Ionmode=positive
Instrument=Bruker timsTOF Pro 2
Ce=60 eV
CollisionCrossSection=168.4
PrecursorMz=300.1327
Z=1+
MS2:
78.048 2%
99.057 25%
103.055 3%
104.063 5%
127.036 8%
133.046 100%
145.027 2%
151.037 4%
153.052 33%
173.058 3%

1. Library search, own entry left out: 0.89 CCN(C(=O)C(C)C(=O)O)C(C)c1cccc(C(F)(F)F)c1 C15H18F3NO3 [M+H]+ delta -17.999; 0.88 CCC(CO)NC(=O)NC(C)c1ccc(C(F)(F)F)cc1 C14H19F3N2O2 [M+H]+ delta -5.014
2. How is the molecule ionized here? [M+H]+
3. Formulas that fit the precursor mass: C14H16F3N3O (+2.9 ppm), C16H17N3O3 (-5.2 ppm), C11H20F3N3OS (-8.3 ppm), C10H23Cl2N5O (-8.5 ppm); 32 CHNOPSFCl formulas within 10 ppm
4. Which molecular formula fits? C14H16F3N3O
5. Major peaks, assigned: 99.057 C4H7N2O+
6. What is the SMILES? CCc1nnc(CNC(C)c2ccc(C(F)(F)F)cc2)o1
